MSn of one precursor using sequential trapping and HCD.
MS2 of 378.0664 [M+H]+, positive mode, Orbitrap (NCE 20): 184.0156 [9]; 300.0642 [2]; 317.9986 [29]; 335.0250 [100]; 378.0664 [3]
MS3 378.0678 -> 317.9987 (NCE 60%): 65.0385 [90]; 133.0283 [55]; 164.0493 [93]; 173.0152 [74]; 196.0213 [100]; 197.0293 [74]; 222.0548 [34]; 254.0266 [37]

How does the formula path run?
C17H17ClN3O3S+ -(C2H8N2)-> C15H9ClNO3S+
{"formula": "C17H16ClN3O3S", "smiles": "CN1CCc2c(sc3c2C(=O)NC(c2cc4c(cc2Cl)OCO4)N3)C1"}
